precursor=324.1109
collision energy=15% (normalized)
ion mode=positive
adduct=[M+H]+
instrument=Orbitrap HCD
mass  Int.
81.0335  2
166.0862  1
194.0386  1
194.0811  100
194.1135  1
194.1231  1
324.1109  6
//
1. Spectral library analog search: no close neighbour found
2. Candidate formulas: C15H18ClN3O3 (-0.1 ppm), C16H13F4N3 (-2.9 ppm), C8H15ClFN9O2 (+4.6 ppm); 27 CHNOPSFCl formulas within 5 ppm
3. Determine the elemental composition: C15H18ClN3O3
4. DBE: 8
5. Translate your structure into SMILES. Cc1nn(Cc2ccc(C(=O)N3CCOCC3)o2)c(C)c1Cl
